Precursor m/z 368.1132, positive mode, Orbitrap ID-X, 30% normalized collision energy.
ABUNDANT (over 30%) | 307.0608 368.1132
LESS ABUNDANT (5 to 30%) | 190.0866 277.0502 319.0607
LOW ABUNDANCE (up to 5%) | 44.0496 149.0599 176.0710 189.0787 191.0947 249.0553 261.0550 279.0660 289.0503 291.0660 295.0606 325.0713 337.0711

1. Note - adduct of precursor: [M+H]+
2. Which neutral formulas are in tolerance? C12H19ClFN5O5 (+0.1 ppm), C11H25ClF2N3O2PS (-0.7 ppm), C10H21ClF3N5O2S (+0.7 ppm), C20H17NO6 (+0.9 ppm), C12H21F4NO5S (-4.7 ppm); 55 CHNOPSFCl formulas within 5 ppm
3. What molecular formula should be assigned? C20H17NO6
4. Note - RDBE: 13
5. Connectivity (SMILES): CN1CCc2cc3c(cc2C1C1OC(=O)c2c1ccc1c2OCO1)OCO3
6. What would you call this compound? bicuculline
7. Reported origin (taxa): Fumaria parviflora, Fumaria vaillantii, Corydalis sibirica and others
